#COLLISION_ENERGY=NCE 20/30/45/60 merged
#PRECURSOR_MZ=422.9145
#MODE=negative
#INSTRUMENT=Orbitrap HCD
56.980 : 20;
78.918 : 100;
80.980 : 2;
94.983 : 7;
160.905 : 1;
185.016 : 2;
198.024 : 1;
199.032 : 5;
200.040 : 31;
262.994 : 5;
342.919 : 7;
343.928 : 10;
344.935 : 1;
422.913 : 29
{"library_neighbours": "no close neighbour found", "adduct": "[M-H]-", "neutral_mass": "423.9221", "formula": "C12H13BrN2O4S3", "smiles": "c1ccc(N(C)S(C)(=O)=O)cc1NS(=O)(=O)c1ccc(Br)s1"}
